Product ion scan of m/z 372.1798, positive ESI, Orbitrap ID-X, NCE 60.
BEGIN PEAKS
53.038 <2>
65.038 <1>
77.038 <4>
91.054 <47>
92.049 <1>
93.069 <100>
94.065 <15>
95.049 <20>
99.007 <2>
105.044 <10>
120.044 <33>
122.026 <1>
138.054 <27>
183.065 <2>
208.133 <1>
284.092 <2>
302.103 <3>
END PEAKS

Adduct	[M+H]+
Candidate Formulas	C15H26N5O4P (+0.8 ppm), C21H25NO5 (-2.0 ppm), C14H31ClN3O4P (-4.2 ppm); 29 CHNOPSFCl formulas within 5 ppm
Formula	C21H25NO5
Fragments	120.044 C7H6NO+; 93.069 C7H9+; 91.054 C7H7+
Rdbe	10
Groups	ester; lactone; amide; benzene ring
Smiles	CCCCCOC(=O)c1ccc(NC(=O)C2C3CC4OC(=O)C2C4C3)cc1
